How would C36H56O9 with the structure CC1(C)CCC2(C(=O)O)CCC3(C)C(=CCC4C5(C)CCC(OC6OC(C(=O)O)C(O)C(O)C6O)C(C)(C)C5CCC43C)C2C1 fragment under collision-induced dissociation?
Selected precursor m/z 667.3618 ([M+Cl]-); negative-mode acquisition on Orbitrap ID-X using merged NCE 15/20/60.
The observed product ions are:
**s (over 30%)** 85.0294; 75.0086; 113.0245; 631.3851
**m (5 to 30%)** 57.0343; 95.0137; 455.3558; 71.0138; 55.0187; 72.9929; 99.0086; 59.0137; 112.0168; 117.0191
